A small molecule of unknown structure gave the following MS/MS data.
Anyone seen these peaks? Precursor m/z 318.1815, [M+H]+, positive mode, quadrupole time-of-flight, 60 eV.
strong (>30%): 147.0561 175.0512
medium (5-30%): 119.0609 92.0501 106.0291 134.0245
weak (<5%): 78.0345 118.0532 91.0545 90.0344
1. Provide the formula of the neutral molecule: C17H23N3O3
2. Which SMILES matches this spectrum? COCC1CCCCN(C(=O)c2cn(C)nc2-c2ccoc2)C1
